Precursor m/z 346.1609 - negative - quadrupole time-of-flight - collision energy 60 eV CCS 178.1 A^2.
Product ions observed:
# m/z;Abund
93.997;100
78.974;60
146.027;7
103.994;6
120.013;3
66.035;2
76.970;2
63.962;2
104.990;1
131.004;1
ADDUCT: [M-H]-
FORMULA: C15H26FN3O3S
SMILES: CS(=O)(=O)NC1CC(NC(=O)N2C3CCC2CC(CCF)C3)C1
